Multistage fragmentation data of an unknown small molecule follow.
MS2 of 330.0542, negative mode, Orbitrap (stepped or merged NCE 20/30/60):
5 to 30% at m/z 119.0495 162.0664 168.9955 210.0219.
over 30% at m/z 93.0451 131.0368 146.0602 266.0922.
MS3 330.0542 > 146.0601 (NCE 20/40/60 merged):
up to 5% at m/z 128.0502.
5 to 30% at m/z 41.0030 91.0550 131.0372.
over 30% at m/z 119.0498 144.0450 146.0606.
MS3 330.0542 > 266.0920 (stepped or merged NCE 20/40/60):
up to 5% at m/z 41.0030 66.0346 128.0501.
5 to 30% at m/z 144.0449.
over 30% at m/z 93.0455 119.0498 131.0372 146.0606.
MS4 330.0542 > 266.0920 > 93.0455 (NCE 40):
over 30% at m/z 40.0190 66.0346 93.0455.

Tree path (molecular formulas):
C15H12N3O4S- -(C6H4N2O3S)-> C9H8NO-
C15H12N3O4S- -(O2S)-> C15H12N3O2- -(C10H7NO2)-> C5H5N2-
Question: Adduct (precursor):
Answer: [M-H]-
Question: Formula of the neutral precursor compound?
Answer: C15H13N3O4S
Question: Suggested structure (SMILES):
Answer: N(C(=O)C1=C(O)c2ccccc2S(=O)(=O)N1C)c1ccccn1
Question: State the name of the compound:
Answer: piroxicam
